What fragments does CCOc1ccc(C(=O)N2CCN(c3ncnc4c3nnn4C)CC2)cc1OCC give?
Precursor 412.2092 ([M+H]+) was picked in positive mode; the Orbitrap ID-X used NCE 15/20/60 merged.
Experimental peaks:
193.0858 100
137.0229 55
165.0542 49
412.2092 12
